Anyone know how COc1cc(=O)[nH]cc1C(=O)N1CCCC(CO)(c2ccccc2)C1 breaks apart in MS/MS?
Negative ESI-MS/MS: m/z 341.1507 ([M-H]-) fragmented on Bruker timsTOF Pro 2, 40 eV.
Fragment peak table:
+++ (> 30 %): [94.030]
++ (5–30 %): [124.040]
+ (≤ 5 %): [109.018	179.046]
Ion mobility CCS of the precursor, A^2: 188.0
